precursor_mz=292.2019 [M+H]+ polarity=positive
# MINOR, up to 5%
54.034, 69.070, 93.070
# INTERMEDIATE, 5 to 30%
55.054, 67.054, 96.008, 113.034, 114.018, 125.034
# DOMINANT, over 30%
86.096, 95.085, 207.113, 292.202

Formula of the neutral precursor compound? C16H25N3O2
Assign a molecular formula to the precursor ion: C16H26N3O2+
Which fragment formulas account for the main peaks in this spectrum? 207.113 C11H15N2O2+; 125.034 C5H5N2O2+; 113.034 C4H5N2O2+; 96.008 C4H2NO2+; 95.085 C7H11+; 86.096 C5H12N+; 67.054 C5H7+; 55.054 C4H7+
SMILES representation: O=C(NCC1(N2CCCCC2)CCCCC1)c1ccon1
MS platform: Orbitrap ID-X, MSn scans merged into one pseudo-MS2
Energy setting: merged NCE 20/30/40/60
